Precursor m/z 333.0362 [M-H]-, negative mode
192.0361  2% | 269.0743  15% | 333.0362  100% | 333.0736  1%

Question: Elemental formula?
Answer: C15H14N2O3S2
Question: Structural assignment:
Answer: Cc1sc2nc(CS(=O)(=O)c3ccccc3)[nH]c(=O)c2c1C
Question: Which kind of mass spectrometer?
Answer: Orbitrap ID-X
Question: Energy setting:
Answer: NCE 20
